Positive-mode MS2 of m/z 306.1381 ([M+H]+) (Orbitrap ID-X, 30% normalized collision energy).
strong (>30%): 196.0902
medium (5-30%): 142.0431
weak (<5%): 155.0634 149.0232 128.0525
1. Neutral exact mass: 305.1310
2. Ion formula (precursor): C14H20N5OS+
3. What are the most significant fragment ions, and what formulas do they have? 196.0902 C9H14N3S+; 142.0431 C5H8N3S+
4. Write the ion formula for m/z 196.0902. C9H14N3S+
5. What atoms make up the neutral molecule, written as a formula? C14H19N5OS
6. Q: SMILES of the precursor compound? s1nc(C)nc1N1CCCC(COc2ncc(C)cn2)C1
